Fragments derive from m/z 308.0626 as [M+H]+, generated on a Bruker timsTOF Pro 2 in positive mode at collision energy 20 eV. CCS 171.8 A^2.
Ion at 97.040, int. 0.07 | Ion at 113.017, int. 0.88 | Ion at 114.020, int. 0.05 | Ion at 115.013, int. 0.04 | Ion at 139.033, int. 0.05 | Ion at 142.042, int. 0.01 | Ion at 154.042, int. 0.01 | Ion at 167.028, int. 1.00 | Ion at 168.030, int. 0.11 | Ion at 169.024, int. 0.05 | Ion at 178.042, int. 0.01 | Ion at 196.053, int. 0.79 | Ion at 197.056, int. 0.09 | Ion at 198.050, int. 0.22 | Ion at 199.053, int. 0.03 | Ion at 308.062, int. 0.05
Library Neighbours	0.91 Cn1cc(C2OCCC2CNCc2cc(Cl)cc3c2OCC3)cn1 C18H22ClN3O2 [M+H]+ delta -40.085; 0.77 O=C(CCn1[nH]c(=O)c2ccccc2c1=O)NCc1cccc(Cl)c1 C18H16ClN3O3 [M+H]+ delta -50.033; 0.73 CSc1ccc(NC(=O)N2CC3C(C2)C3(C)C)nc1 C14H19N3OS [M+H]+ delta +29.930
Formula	C14H14ClN3OS
Precursor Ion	C14H15ClN3OS+
Fragments	196.053 C10H11ClNO+; 167.028 C7H7N2OS+; 139.033 C6H7N2S+; 113.017 C4H5N2S+
Smiles	c1(SCCC(=O)Nc2ccc(C)c(Cl)c2)ncccn1
Name	N-(3-chloro-4-methylphenyl)-3-(pyrimidin-2-ylsulfanyl)propanamide
